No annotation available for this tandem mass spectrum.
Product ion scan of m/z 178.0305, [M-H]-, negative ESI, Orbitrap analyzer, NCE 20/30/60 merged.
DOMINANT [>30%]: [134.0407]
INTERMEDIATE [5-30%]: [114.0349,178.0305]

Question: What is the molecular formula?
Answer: C9H6FNO2
Question: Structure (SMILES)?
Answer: O=C(O)c1c[nH]c2cccc(F)c12
Question: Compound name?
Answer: 4-FLUORO-1H-INDOLE-3-CARBOXYLIC ACID
